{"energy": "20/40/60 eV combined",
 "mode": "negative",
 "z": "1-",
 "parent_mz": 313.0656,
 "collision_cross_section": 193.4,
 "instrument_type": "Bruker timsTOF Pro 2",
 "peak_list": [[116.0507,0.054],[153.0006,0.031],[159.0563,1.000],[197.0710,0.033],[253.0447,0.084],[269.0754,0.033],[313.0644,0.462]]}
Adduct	[M-H]-
Formula	C16H14N2O3S
Fragments	253.0447 C14H9N2OS-; 159.0563 C9H7N2O-; 116.0507 C8H6N-
Smiles	O=C(O)CC(NC(=O)c1ccc2cc[nH]c2c1)c1cccs1
